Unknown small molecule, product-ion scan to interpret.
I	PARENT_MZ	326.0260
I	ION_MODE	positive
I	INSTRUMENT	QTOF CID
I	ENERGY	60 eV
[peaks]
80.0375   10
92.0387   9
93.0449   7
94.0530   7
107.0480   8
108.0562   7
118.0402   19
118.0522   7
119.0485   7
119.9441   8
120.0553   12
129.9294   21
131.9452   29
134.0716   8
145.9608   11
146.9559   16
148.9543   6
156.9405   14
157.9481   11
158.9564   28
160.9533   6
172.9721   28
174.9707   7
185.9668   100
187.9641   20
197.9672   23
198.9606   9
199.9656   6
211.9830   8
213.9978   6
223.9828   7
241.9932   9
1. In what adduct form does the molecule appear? [M+H]+
2. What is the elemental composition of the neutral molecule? C11H12BrN5O2
3. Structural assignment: Brc1cncnc1N1CCOC(c2noc(C)n2)C1
